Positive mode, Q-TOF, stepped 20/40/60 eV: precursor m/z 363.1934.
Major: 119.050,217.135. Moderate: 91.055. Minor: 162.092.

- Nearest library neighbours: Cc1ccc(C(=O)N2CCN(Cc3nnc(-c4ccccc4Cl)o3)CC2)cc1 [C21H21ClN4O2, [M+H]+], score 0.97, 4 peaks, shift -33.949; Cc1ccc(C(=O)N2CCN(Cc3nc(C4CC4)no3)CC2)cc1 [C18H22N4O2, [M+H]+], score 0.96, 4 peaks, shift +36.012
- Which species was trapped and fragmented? [M+H]+
- So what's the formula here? C20H22N6O
- Putative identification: 1-(4-methylbenzoyl)-4-[(1-phenyl-1H-1,2,3,4-tetrazol-5-yl)methyl]piperazine
- Which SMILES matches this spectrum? Cc1ccc(C(=O)N2CCN(Cc3nnnn3-c3ccccc3)CC2)cc1
